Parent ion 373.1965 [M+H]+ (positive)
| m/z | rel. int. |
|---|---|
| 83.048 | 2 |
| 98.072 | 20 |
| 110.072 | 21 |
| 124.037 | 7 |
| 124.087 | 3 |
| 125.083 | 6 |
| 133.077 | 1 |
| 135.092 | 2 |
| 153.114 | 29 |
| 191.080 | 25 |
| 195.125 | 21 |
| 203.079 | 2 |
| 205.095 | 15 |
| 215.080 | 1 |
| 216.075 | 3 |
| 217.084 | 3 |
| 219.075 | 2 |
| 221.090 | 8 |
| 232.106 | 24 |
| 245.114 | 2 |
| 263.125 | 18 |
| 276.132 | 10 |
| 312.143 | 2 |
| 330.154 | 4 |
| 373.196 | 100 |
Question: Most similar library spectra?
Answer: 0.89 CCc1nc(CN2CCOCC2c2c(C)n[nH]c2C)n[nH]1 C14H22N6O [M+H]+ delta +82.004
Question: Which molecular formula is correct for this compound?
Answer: C16H23F3N6O
Question: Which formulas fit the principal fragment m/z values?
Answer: 232.106 C10H13F3N3+, 195.125 C9H15N4O+, 191.080 C8H10F3N2+
Question: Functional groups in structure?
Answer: tertiary amine, morpholine, pyrazole, trifluoromethyl
Question: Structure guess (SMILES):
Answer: CCc1nc(CN2CCOCC2c2c(C)nn(CC(F)(F)F)c2C)n[nH]1
Question: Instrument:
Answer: Bruker timsTOF Pro 2
Question: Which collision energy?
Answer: 20/40/60 eV combined
Question: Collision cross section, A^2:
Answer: 181.3
